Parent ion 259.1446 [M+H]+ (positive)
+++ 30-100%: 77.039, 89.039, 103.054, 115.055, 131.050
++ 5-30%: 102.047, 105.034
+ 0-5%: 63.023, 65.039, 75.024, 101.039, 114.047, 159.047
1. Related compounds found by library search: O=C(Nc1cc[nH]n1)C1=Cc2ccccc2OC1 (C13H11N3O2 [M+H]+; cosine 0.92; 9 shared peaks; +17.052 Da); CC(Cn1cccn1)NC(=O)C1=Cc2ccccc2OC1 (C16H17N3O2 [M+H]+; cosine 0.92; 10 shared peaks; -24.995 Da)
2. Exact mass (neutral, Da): 258.1368
3. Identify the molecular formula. C15H18N2O2
4. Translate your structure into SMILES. CN1CCN(C(=O)C2=Cc3ccccc3OC2)CC1
5. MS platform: Bruker timsTOF Pro 2
6. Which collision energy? 60 eV
7. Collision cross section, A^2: 166.7
